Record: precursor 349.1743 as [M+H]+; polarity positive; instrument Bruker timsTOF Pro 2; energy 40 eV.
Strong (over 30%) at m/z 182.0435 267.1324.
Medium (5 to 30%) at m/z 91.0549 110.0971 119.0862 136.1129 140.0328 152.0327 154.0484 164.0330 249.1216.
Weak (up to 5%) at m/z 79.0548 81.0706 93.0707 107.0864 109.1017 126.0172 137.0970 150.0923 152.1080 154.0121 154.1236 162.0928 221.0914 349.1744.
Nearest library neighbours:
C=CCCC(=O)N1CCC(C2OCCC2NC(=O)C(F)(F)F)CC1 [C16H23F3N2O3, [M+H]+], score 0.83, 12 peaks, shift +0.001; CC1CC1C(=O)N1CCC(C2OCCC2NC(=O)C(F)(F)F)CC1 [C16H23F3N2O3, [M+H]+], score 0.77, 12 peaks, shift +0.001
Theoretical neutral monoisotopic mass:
348.1661
Possible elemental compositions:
C16H23F3N2O3 (+2.7 ppm), C13H28Cl2F2N4 (+3.2 ppm), C13H25ClF4N4 (-9.7 ppm); 56 CHNOPSFCl formulas within 10 ppm
Formula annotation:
C16H23F3N2O3
Which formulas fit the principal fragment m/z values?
267.1324 C11H18F3N2O2+; 182.0435 C6H7F3NO2+; 164.0330 C6H5F3NO+
Equivalents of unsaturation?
5
Present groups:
amide; piperidine; trifluoromethyl
Any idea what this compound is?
rac-N-[(2R,3S)-2-[1-(2-cyclopropylacetyl)piperidin-4-yl]oxolan-3-yl]-2,2,2-trifluoroacetamide
Proposed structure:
O=C(CC1CC1)N1CCC(C2OCCC2NC(=O)C(F)(F)F)CC1
